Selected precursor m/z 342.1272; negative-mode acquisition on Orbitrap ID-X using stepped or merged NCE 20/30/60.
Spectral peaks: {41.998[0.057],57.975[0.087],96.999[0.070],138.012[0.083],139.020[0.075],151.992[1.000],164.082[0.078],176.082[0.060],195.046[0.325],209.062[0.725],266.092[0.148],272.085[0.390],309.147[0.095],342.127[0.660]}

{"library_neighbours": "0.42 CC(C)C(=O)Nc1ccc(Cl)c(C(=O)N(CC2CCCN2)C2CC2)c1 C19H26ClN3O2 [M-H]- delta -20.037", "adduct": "[M-H]-", "formula": "C18H21N3O2S", "diagnostic_ions": "41.998 = cyanate", "smiles": "Cc1ccc(C(=O)CSc2ccc(NC(=O)C(C)C)nn2)c(C)c1"}
